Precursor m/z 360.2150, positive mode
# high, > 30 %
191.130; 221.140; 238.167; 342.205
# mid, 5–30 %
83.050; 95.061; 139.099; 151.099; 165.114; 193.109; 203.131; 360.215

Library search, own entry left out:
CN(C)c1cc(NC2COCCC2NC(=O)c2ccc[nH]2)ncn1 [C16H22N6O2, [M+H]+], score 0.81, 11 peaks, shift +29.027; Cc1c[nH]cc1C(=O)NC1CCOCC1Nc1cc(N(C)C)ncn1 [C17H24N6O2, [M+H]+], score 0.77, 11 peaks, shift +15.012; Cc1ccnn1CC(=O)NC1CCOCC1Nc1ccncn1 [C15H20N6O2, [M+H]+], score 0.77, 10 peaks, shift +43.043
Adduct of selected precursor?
[M+H]+
Formula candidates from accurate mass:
C19H28F3NO2 (+1.4 ppm), C17H25N7O2 (+2.1 ppm), C10H30FN9S2 (+7.7 ppm), C11H30ClN7O4 (+8.2 ppm); 35 CHNOPSFCl formulas within 10 ppm
Assigned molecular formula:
C17H25N7O2
Fragmentation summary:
342.205 C17H24N7O+; 238.167 C11H20N5O+; 221.140 C11H17N4O+
Which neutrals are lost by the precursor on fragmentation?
H2O (water) to 342.205
What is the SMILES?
CN(C)c1cc(NC2COCCC2NC(=O)Cc2cnn(C)c2)ncn1
Instrument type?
Bruker timsTOF Pro 2
CE:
40 eV
CCS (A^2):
183.7
